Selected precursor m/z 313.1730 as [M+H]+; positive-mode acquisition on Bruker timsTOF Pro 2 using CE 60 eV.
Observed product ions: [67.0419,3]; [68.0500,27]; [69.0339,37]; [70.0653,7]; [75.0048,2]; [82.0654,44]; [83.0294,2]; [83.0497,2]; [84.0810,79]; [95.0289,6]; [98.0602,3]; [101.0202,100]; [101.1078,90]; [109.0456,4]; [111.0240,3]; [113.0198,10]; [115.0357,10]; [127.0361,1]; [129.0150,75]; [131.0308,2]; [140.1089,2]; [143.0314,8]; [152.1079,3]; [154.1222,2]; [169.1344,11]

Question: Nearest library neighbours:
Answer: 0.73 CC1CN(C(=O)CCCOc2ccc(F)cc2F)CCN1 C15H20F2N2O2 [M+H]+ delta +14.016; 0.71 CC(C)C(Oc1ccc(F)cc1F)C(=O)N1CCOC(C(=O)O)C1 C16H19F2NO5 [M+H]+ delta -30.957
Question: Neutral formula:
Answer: C16H22F2N2O2
Question: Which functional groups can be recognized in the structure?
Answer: amide, primary amine, benzene ring, pyrrolidine, aryl fluoride
Question: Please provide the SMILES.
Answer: CC(C)C(Oc1ccc(F)cc1F)C(=O)N1CCC(CN)C1
